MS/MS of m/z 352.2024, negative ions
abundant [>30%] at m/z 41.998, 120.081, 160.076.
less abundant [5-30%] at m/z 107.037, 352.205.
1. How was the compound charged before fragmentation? [M-H]-
2. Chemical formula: C21H27N3O2
3. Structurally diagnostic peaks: 41.998 = cyanate
4. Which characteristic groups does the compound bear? amide; methoxy; aniline nitrogen; benzene ring; pyrrolidine
5. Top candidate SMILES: COc1ccccc1N1CCC(CNC(=O)c2cc3c([nH]2)CCCC3)C1
6. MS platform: Orbitrap ID-X
7. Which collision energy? NCE 45%
